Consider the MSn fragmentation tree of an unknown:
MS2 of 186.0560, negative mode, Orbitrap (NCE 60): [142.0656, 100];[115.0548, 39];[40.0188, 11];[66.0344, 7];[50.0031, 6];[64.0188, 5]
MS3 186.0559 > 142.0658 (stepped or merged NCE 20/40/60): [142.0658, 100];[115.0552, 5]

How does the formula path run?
C11H8NO2- -(CO2)-> C10H8N-
{"adduct": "[M-H]-", "formula": "C11H9NO2", "smiles": "c1(-c2cc[nH]c2C(=O)O)ccccc1"}
